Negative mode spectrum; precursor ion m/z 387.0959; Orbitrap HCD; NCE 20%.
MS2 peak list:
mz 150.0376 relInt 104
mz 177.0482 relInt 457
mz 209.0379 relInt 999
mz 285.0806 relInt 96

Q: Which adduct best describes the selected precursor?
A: [M-H]-
Q: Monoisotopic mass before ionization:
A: 388.1028
Q: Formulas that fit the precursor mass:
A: C18H12N8O3 (-0.2 ppm), C18H20N4O2S2 (+1.1 ppm), C13H12F4N8O2 (+3.2 ppm), C16H25N2O3PS2 (-3.2 ppm), C13H20F4N4OS2 (+4.4 ppm); 80 CHNOPSFCl formulas within 5 ppm
Q: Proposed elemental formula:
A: C18H20N4O2S2
Q: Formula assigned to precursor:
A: C18H19N4O2S2-
Q: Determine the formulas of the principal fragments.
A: 150.0376 C8H8NS-
Q: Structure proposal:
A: CCC(Sc1nc(=O)cc(C)[nH]1)C(=O)Nc1sc2c(c1C#N)CCCC2
